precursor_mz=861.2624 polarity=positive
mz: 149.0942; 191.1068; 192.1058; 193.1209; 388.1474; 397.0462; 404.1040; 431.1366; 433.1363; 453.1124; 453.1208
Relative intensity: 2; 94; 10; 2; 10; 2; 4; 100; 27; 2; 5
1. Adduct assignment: [2M+H]+
2. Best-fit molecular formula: C22H23ClN2O5
3. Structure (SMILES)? C(C)Oc1cc2c(cc1CNC(=O)CCn1c(=O)oc3cc(Cl)ccc31)OC(C)C2
4. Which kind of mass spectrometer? Bruker timsTOF Pro 2
5. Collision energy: stepped 20/40/60 eV
6. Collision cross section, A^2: 265.8
